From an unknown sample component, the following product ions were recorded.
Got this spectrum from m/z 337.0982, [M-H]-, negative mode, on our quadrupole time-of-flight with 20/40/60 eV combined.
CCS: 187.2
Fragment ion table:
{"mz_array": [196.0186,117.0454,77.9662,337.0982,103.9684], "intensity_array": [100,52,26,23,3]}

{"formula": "C14H18N4O4S", "smiles": "c1(C(=O)NCC2(C)CCOC2)nc(S(N)(=O)=O)c2ccccn12"}
